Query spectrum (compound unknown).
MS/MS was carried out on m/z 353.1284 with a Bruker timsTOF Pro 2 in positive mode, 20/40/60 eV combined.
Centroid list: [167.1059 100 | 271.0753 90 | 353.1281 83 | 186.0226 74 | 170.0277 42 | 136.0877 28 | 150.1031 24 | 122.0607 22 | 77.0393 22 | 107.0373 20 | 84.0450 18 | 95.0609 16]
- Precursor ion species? [M+H]+
- Empirical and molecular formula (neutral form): C15H20N4O4S
- Functional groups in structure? sulfonamide, pyridine, pyrazole
- Give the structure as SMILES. CCOc1ccc(S(=O)(=O)NC2CCOC2c2cnn(C)c2)cn1
- Can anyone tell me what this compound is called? 6-ethoxy-N-[(2R,3S)-2-(1-methyl-1H-pyrazol-4-yl)oxolan-3-yl]pyridine-3-sulfonamide
